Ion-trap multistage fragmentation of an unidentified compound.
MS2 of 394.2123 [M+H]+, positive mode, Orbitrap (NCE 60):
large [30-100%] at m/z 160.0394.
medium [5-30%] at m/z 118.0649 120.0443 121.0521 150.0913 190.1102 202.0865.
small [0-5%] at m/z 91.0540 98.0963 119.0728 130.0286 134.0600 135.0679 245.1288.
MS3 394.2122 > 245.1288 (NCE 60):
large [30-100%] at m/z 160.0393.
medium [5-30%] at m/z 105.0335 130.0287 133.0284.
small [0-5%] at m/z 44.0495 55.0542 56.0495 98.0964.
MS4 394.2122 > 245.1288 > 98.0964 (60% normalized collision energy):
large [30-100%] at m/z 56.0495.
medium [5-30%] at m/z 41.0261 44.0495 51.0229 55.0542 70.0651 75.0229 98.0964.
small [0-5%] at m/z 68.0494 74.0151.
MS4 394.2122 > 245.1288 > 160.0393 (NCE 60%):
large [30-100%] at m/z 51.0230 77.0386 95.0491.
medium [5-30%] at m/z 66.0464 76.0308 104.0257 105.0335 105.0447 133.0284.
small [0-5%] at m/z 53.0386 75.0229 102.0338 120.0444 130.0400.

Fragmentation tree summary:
C23H28N3O3+ -(C9H11NO)-> C14H17N2O2+ -(C8H5NO2)-> C6H12N+
C23H28N3O3+ -(C9H11NO)-> C14H17N2O2+ -(C5H11N)-> C9H6NO2+
{"formula": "C23H27N3O3", "smiles": "c1cccc(N2CCN(CCCCN3C(=O)c4ccccc4C3=O)CC2)c1OC"}
